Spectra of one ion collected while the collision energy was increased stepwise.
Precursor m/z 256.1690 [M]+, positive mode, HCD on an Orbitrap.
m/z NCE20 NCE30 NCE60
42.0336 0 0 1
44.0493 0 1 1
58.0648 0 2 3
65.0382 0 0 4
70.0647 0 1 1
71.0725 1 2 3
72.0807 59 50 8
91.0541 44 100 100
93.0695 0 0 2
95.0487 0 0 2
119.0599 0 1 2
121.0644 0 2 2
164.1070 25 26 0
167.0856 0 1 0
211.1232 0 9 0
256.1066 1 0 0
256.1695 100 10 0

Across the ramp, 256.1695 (C17H22NO+) is the base peak at the low end and 91.0541 (C7H7+) at the high end.
What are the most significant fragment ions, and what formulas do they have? 164.1070 C10H14NO+; 91.0541 C7H7+; 72.0807 C4H10N+. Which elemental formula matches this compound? C17H22NO+. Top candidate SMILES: C[N+](C)(CCOc1ccccc1)Cc1ccccc1. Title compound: Bephenium.
